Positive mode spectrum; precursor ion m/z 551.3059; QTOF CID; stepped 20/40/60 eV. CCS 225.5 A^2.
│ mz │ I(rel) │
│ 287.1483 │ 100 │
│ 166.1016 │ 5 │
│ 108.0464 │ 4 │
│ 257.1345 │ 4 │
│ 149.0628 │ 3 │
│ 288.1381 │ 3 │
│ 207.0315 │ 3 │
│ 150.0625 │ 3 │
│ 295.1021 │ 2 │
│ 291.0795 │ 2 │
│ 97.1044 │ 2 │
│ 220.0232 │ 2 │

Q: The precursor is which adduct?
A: [2M+Na]+
Q: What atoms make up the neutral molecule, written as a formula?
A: C13H20N4O2
Q: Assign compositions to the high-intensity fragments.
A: 287.1483 C13H20N4NaO2+; 108.0464 C6H6NO+
Q: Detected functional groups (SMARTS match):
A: amide; urea; piperazine
Q: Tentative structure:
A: Cn1cccc1C(=O)N1CCN(C(=O)N(C)C)CC1
